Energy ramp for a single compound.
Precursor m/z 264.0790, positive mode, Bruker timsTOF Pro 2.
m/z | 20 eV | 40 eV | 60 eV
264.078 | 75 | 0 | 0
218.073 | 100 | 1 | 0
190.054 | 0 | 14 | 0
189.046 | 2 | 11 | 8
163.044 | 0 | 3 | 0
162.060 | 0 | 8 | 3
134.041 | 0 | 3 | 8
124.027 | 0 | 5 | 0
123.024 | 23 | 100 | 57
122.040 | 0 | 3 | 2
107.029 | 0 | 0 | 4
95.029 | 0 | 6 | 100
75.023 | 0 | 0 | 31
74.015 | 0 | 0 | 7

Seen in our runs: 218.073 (C11H9FN3O+) tops the low-energy scan, 95.029 (C6H4F+) tops the high-energy scan.
1. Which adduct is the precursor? [M+H]+
2. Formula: C12H10FN3O3
3. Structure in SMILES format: O=C(O)Cn1cc(NC(=O)c2ccccc2F)cn1
